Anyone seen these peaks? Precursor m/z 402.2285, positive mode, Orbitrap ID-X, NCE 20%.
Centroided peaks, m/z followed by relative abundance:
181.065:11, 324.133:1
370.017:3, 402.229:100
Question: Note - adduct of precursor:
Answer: [M+H]+
Question: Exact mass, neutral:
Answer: 401.2216
Question: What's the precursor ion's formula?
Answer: C24H28N5O+
Question: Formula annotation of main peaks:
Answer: 181.065 C13H9O+
Question: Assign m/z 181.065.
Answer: C13H9O+
Question: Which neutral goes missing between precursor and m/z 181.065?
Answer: C11H19N5
Question: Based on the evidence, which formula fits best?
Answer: C24H27N5O
Question: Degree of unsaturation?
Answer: 14
Question: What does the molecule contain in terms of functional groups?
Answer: amide, benzene ring, piperazine, pyrimidine
Question: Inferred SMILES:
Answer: CCNc1cc(C)nc(N2CCN(C(=O)c3ccc(-c4ccccc4)cc3)CC2)n1
